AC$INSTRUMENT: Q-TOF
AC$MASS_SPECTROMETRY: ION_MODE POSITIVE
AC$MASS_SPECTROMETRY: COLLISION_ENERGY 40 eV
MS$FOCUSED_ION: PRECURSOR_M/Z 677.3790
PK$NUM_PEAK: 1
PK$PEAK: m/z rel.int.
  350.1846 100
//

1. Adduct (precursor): [2M+Na]+
2. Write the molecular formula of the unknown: C19H25N3O2
3. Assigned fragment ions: 350.1846 C19H25N3NaO2+
